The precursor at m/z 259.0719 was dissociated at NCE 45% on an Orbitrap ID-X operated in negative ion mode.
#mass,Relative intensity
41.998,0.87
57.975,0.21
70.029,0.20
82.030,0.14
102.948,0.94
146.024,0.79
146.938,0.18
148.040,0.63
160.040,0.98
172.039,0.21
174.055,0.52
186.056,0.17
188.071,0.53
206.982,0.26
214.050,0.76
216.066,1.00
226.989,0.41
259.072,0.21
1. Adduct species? [M-H]-
2. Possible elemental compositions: C13H12N2O4 (-2.0 ppm), C8H12F4N2O3 (+3.0 ppm), C14H13FN2S (+3.2 ppm); 10 CHNOPSFCl formulas within 5 ppm
3. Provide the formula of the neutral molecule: C13H12N2O4
4. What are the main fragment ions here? 216.066 C12H10NO3-; 214.050 C12H8NO3-; 188.071 C11H10NO2-; 174.055 C10H8NO2-; 160.040 C9H6NO2-; 148.040 C8H6NO2-; 146.024 C8H4NO2-; 41.998 CNO-
5. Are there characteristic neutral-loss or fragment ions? 41.998 = cyanate
6. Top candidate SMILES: O=C1CCC(N2Cc3ccc(O)cc3C2=O)C(=O)N1
7. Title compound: 3-(6-hydroxy-1-oxoisoindolin-2-yl)piperidine-2,6-dione
